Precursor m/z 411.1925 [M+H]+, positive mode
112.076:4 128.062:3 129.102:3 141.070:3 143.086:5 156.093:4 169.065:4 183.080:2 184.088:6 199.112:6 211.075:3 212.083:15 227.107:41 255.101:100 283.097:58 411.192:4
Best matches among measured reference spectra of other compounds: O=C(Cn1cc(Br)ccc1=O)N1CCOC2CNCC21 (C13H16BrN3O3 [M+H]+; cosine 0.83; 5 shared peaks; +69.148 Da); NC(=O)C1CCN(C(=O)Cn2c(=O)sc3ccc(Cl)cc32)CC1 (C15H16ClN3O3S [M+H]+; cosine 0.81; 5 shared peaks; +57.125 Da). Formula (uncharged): C23H26N2O5. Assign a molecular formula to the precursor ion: C23H27N2O5+. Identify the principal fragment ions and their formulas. 283.097 C17H15O4+; 255.101 C16H15O3+; 227.107 C15H15O2+; 212.083 C14H12O2+; 211.075 C14H11O2+; 199.112 C14H15O+; 184.088 C13H12O+; 112.076 C6H10NO+. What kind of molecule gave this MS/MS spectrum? Phenylpropanoids and polyketides > Coumarins and derivatives > Furanocoumarins. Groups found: amide, benzene ring, piperidine, furan. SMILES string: Cc1oc2c(C)c3oc(=O)c(CC(=O)N4CCC(C(N)=O)CC4)c(C)c3cc2c1C. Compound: 1-[(2,3,5,9-tetramethyl-7-oxo-7H-furo[3,2-g]chromen-6-yl)acetyl]piperidine-4-carboxamide. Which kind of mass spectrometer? Orbitrap ID-X, MSn scans merged into one pseudo-MS2. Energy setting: NCE 15/20/40/60 merged.
